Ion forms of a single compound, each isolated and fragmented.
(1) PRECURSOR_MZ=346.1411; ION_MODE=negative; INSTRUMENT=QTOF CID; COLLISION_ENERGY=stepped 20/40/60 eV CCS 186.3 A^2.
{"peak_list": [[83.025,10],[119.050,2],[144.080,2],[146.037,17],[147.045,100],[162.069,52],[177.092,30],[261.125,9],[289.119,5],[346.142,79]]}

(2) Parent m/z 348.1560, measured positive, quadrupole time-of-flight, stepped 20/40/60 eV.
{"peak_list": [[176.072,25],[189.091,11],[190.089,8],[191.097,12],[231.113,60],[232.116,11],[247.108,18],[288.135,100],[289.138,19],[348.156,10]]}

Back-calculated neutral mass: 347.1484 from 346.1411 as [M-H]-; 347.1487 from 348.1560 as [M+H]+.
Anyone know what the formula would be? C17H21N3O5. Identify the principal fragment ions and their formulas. from the [M+H]+ precursor, 288.135 C15H18N3O3+; 191.097 C11H13NO2+; 190.089 C11H12NO2+; 176.072 C10H10NO2+. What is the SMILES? COc1cc2c(cc1OC)C(CC(=O)O)N(Cc1nonc1C)CC2. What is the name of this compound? 2-{6,7-dimethoxy-2-[(4-methyl-1,2,5-oxadiazol-3-yl)methyl]-1,2,3,4-tetrahydroisoquinolin-1-yl}acetic acid.
